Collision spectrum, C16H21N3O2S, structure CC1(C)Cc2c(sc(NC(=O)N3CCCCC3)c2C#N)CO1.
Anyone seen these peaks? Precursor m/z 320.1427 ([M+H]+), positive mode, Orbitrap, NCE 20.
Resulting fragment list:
-----
(112.0753, 1.00)
(320.1427, 0.76)
(86.0960, 0.09)
(290.1324, 0.09)
(69.0695, 0.04)
(262.1009, 0.03)
-----
